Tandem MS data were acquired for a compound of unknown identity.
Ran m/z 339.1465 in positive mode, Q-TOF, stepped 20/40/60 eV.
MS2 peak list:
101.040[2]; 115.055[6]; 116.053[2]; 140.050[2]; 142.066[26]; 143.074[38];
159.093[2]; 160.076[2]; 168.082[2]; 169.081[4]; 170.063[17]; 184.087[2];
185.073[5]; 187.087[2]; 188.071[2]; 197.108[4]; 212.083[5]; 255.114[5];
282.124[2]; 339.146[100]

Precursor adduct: [M+H]+
Formula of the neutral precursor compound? C18H18N4O3
SMILES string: c1c(C)nc2ccccc2c1C(=O)N1CCOCC1c1noc(C)n1
